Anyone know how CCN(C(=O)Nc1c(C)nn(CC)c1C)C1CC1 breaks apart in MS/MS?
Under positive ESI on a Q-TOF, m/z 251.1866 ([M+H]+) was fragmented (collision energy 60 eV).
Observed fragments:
masses <- c(166.0982, 138.0673, 137.0587, 136.0517, 123.0435, 121.0406, 111.0560, 110.0722, 97.0403, 96.0688, 95.0610, 95.0485, 93.0453, 83.0607, 78.0346, 69.0457)
heights <- c(10, 100, 7, 11, 25, 26, 6, 15, 11, 28, 51, 12, 9, 8, 9, 23)
ann <- c("C8H12N3O+", "C6H8N3O+", "C6H7N3O+", "C6H6N3O+", NA, "C6H5N2O+", "C5H7N2O+", "C5H8N3+", "C4H5N2O+", "C5H8N2+", "C5H7N2+", "C6H7O+", "C5H5N2+", "C4H7N2+", "C5H4N+", "C3H5N2+")
